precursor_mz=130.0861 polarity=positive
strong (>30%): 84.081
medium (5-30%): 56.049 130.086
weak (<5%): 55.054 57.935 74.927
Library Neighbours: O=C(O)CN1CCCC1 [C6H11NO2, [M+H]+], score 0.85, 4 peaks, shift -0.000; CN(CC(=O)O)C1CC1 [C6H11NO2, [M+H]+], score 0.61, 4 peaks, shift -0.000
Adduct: [M+H]+
Formula: C6H11NO2
Fragments: 84.081 C5H10N+, 56.049 C3H6N+, 55.054 C4H7+
Diagnostic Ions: 84.081 = tetrahydropyridinium (piperidine type)
Class: Carboxylic acids and derivatives / Amino acids, peptides, and analogues
Groups: carboxylic acid; secondary amine; piperidine
Smiles: O=C(O)C1CCCCN1
Name: L-pipecolate
Instrument: Orbitrap ID-X, MSn scans merged into one pseudo-MS2
Collision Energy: stepped or merged NCE 20/30/40/60
